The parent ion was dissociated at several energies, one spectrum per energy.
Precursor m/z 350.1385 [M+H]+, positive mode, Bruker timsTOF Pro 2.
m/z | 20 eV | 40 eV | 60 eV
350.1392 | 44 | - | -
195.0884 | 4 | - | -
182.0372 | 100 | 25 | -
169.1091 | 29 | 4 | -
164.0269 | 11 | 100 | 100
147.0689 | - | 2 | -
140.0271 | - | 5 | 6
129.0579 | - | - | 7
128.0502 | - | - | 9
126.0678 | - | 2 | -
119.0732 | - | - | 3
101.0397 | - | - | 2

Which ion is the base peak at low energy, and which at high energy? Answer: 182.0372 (C9H9ClNO+) and 164.0269 (C9H7ClN+), respectively.
Fragments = 182.0372 C9H9ClNO+; 169.1091 C7H13N4O+; 164.0269 C9H7ClN+
Formula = C16H20ClN5O2
Smiles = CCNc1ccc(Cl)cc1C(=O)N1CCOC(c2nc(C)n[nH]2)C1
